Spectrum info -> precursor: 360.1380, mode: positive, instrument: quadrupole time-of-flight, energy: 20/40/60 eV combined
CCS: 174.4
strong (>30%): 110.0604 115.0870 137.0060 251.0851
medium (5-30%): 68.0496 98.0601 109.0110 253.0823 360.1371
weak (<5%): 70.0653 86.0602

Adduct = [M+H]+
Formula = C18H21N3O3S
Smiles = Cc1noc(C)c1CSc1ccccc1C(=O)N1CCC(C(N)=O)C1
